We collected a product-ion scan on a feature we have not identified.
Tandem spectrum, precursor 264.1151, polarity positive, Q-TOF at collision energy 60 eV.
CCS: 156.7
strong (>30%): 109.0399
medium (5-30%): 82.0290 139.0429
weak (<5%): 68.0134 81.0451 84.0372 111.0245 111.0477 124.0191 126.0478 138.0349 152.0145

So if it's [M+H]+, the molecule itself is 264.1151 - 1.0073 = 263.1078 Da.
formula_candidates=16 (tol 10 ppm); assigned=C13H14FN3O2; error=+3.1 ppm; rdbe=8
Identify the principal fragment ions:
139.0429 C7H6FNO+, loss of C6H9N2O
111.0477 C6H6FN+, loss of C7H9N2O2
109.0399 C5H5N2O+, loss of C8H10FNO
84.0372 C5H5F+, loss of C8H10N3O2
81.0451 C4H5N2+, loss of C9H10FNO2
Formula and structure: C13H14FN3O2; COc1ccc(N(C)C(=O)c2cnn(C)c2)cc1F
